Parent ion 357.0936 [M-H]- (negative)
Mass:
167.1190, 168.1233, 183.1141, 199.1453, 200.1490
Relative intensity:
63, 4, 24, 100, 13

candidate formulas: C12H20F2N2O6S (-0.4 ppm), C13H22ClF2N2O3P (-4.4 ppm), C19H11FN6O (+8.5 ppm); 115 CHNOPSFCl formulas within 10 ppm
formula: C12H20F2N2O6S
precursor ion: C12H19F2N2O6S-
fragments: 199.1453 C10H19N2O2-; 183.1141 C9H15N2O2-; 167.1190 C9H15N2O-
rdbe: 3
smiles: COC(C)(C(=O)O)C(=O)NCC1CCN(S(=O)(=O)C(F)F)CC1
name: 2-{[(1-difluoromethanesulfonylpiperidin-4-yl)methyl]carbamoyl}-2-methoxy-2-methylacetic acid
instrument: Bruker timsTOF Pro 2
collision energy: 40 eV
ccs: 171.6
